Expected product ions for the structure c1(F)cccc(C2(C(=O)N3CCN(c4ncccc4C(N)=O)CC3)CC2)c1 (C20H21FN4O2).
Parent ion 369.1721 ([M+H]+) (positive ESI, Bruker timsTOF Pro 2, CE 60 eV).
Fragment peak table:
strong (>30%): 109.0459 [C7H6F+] 115.0551 133.0457 [C9H6F+] 135.0614 [C9H8F+]
weak (<5%): 83.0302 147.0564 172.0877
CCS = 186.2
